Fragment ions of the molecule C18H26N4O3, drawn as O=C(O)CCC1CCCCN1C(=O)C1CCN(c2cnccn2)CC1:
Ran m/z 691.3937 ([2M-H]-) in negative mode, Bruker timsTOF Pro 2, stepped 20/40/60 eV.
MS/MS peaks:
- +++ (> 30 %): 345.194 [C18H25N4O3-]
- ++ (5–30 %): 156.103 [C8H14NO2-]
- + (≤ 5 %): 301.203 [C17H25N4O-]
